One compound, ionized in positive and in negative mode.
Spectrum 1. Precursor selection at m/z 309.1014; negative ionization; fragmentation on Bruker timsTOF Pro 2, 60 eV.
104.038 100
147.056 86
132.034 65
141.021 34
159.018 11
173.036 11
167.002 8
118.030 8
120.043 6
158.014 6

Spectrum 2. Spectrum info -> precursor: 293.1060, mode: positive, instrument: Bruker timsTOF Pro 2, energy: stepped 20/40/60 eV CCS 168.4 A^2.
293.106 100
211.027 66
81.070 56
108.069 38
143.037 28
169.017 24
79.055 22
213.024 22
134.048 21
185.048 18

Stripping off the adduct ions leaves 310.1087 from 309.1014 as [M-H]-; 310.1093 from 293.1060 as [M+H-H2O]+.
{"formula": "C15H19ClN2O3", "fragments": "from the [M+H-H2O]+ precursor, 211.027 C9H8ClN2O2+, 169.017 C7H6ClN2O+, 143.037 C6H8ClN2+, 81.070 C6H9+, 79.055 C6H7+", "smiles": "CC(=O)Nc1cc(NC(=O)C2CCC(O)CC2)ccc1Cl"}
